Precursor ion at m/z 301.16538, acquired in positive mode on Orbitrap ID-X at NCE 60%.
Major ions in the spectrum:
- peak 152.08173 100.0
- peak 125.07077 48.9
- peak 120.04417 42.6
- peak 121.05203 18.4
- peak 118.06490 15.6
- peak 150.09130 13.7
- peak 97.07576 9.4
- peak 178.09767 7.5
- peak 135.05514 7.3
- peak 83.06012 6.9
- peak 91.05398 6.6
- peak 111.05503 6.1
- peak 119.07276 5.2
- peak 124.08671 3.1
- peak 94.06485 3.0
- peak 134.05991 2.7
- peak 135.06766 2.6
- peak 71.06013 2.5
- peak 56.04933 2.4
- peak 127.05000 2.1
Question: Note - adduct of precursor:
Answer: [M+H]+
Question: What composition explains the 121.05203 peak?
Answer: C7H7NO+
Question: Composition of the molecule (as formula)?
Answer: C16H20N4O2
Question: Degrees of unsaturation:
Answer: 9
Question: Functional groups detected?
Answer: methoxy; aniline nitrogen; benzene ring; piperazine
Question: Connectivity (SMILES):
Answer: COc1ccccc1N1CCN(c2nccn(C)c2=O)CC1
